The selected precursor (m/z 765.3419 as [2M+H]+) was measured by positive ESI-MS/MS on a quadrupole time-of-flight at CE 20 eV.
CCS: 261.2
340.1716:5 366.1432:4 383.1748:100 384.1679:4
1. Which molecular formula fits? C17H26N4O4S
